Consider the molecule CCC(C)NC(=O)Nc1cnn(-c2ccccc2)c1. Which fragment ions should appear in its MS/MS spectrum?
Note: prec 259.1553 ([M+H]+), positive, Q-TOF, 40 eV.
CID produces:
**LARGE (over 30%)** 186.067 [C10H8N3O+] 168.056 [C10H6N3+] 143.061 [C9H7N2+] 131.061 116.050 106.065
**MEDIUM (5 to 30%)** 160.087 [C9H10N3+] 159.055 158.070 133.076 104.050 77.038 [C6H5+]
CCS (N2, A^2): 168.4
